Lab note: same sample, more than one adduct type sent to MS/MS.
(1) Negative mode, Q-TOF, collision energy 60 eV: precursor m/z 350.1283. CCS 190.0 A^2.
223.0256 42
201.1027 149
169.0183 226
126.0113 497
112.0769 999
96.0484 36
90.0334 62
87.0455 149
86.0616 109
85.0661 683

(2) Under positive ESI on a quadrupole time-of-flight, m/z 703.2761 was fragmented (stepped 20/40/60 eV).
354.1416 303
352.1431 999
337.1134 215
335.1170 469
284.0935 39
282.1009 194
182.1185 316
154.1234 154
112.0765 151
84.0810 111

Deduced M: 351.1356 from 350.1283 as [M-H]-, 351.1344 from 703.2761 as [2M+H]+.
1. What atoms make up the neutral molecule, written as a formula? C17H22ClN3O3
2. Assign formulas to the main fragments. from the [M-H]- precursor, 201.1027 C12H13N2O-; 126.0113 C6H5ClN-; 112.0769 C6H10NO-; 86.0616 C4H8NO-; 85.0661 C5H9O-
3. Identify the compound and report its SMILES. CC(C)C(=O)N1CCCC(C(=O)Nc2ccc(Cl)c(C(N)=O)c2)C1
